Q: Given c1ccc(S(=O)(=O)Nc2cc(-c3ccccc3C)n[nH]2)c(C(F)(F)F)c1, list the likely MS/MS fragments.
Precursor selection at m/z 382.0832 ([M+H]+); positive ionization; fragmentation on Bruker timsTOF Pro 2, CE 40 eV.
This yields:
91.055|0.05; 103.055|0.06; 115.055|0.16; 117.070|0.55; 128.050|0.03; 130.066|1.00; 144.082|0.12; 145.077|0.05; 155.061|0.07; 156.068|0.04; 157.077|0.07; 172.088|0.36; 173.095|0.80; 246.104|0.03; 258.104|0.03; 274.099|0.37; 276.099|0.08; 278.110|0.05; 296.101|0.04; 342.071|0.27
